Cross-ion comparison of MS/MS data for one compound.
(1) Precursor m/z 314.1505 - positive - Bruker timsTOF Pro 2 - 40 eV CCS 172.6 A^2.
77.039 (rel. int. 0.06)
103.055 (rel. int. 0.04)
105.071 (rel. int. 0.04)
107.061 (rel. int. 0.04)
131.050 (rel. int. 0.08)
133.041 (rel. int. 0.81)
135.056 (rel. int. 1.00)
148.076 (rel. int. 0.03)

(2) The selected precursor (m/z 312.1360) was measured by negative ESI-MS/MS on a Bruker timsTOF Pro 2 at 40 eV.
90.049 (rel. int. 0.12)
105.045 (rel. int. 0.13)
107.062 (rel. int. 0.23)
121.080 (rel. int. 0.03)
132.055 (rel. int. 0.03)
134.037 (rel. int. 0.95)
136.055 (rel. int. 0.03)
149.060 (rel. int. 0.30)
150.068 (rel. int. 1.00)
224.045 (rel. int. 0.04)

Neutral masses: 313.1432 from 314.1505 as [M+H]+, 313.1433 from 312.1360 as [M-H]-.
formula: C17H19N3O3
fragments: from the [M+H]+ precursor, 135.056 C7H7N2O+, 133.041 C7H5N2O+, 131.050 C9H7O+, 105.071 C8H9+, 77.039 C6H5+
smiles: COC(=O)c1cccc(CCNC(=O)c2n[nH]c3c2CCC3)c1
name: methyl 3-[2-({1H,4H,5H,6H-cyclopenta[c]pyrazol-3-yl}formamido)ethyl]benzoate
